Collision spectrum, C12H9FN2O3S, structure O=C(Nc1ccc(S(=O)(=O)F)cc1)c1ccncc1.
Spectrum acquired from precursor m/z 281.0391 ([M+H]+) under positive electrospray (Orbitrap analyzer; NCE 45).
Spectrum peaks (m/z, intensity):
Tall: 79.0418 [C5H5N+]; 281.0413
Medium: 80.0496 [C5H6N+]; 96.0446; 106.0291 [C6H4NO+]; 107.0369 [C6H5NO+]; 111.0319; 197.0718
